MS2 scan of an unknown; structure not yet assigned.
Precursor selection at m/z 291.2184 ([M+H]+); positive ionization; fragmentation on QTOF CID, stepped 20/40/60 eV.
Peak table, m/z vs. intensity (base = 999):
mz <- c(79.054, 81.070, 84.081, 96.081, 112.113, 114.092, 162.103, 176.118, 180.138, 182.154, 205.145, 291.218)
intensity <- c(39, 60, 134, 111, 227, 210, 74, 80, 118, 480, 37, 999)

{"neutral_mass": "290.2107", "precursor_ion": "C16H27N4O+", "fragments": "182.154 C11H20NO+; 180.138 C11H18NO+; 176.118 C10H14N3+; 162.103 C9H12N3+; 114.092 C6H12NO+; 112.113 C7H14N+; 96.081 C6H10N+; 84.081 C5H10N+", "diagnostic_ions": "84.081 = tetrahydropyridinium (piperidine type)", "formula": "C16H26N4O", "rdbe": "6", "groups": "alcohol, tertiary amine, aniline nitrogen, piperidine", "smiles": "CN(c1cccnn1)C1CCN(CCC2(O)CCC2)CC1"}
